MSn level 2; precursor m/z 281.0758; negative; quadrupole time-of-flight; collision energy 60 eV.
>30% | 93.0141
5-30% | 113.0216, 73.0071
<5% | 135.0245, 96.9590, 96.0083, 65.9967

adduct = [M-H]-
formula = C13H12F2N2O3
smiles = C1C(=O)NC(=O)C1N(CC)C(=O)c1ccc(F)cc1F
